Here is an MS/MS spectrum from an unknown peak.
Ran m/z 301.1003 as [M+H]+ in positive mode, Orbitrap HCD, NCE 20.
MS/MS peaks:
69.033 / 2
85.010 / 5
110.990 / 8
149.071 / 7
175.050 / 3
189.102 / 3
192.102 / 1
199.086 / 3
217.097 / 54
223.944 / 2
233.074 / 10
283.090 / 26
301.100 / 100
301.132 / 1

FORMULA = C16H16N2O2S
SMILES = Cc1c(NC(=O)c2cccs2)cccc1NC(=O)C1CC1
